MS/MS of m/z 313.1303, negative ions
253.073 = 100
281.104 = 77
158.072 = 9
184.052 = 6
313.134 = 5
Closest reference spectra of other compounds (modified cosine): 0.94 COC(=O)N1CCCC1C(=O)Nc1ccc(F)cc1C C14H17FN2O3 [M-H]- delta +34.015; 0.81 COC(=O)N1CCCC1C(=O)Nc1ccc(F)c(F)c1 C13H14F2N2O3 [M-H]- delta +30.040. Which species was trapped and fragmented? [M-H]-. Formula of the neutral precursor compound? C16H18N4O3. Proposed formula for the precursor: C16H17N4O3-. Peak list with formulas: 281.104 C15H13N4O2-, 253.073 C13H9N4O2-, 184.052 C10H6N3O-, 158.072 C9H8N3-. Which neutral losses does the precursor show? CH4O (methanol) to 281.104. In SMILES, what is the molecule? COC(=O)N1CCCC1C(=O)Nc1ccc(-c2cc[nH]n2)cc1. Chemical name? methyl 2-{[4-(1H-pyrazol-3-yl)phenyl]carbamoyl}pyrrolidine-1-carboxylate. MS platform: Bruker timsTOF Pro 2. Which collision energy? 20 eV. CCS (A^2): 192.8.
